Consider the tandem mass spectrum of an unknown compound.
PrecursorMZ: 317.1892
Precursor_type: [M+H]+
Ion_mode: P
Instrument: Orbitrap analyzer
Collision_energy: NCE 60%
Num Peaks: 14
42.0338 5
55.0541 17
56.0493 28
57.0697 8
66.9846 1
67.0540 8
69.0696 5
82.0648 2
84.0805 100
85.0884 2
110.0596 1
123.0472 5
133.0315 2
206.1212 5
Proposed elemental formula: C15H28N2O3S
Suggested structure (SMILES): CC(C)CS(=O)(=O)C1CCN(C(=O)NC2CCCC2)CC1
